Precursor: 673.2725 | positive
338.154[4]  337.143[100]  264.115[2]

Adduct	[2M+H]+
Formula	C17H16N6O2
Rdbe	13
Instrument	Bruker timsTOF Pro 2
Collision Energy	20/40/60 eV combined
Ccs	238.6
